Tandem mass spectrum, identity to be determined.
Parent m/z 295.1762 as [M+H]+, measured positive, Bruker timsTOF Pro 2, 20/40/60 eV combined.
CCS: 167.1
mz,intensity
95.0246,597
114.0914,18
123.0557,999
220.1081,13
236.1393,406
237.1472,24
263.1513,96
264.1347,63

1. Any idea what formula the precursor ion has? C14H23N4O3+
2. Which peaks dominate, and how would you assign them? 236.1393 C12H18N3O2+; 123.0557 C6H7N2O+; 95.0246 C4H3N2O+
3. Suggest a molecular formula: C14H22N4O3
4. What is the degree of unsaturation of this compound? 6
5. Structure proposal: CCn1cc(C(=O)N2CCCC2(COC)C(=O)NC)cn1
